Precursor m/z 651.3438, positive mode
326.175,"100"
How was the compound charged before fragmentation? [2M+H]+
Exact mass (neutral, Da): 325.1678
Formula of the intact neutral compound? C20H23NO3
Instrument: Bruker timsTOF Pro 2
Collision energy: 20 eV
CCS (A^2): 239.0
